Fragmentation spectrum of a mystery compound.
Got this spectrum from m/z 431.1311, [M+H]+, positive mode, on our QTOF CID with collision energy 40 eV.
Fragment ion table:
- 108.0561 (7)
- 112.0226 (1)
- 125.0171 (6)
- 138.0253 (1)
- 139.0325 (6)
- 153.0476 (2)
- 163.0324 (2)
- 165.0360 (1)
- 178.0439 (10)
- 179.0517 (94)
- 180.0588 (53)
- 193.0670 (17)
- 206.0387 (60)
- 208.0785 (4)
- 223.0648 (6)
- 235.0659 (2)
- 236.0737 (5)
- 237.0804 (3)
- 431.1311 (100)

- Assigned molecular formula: C21H23ClN4O2S
- Does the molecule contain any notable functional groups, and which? amide, benzene ring, pyrazole, thiazole, aryl chloride
- What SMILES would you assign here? Cc1nc(-c2cnn(C)c2)sc1C(=O)NCC1(c2cccc(Cl)c2)CCOCC1
